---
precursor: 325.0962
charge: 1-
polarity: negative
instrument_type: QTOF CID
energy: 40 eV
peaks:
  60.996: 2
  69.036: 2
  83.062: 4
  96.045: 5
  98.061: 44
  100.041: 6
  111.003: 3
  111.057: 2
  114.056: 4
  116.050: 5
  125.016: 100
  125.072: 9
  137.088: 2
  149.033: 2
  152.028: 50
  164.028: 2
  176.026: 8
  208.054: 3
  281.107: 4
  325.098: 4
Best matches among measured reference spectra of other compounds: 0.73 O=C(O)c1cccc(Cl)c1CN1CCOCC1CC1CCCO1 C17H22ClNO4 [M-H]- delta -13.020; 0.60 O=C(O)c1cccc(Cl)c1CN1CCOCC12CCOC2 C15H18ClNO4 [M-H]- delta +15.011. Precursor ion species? [M-H]-. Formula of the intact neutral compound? C15H19ClN2O4. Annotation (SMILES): CC(=O)NCC1CN(Cc2cc(C(=O)O)ccc2Cl)CCO1.
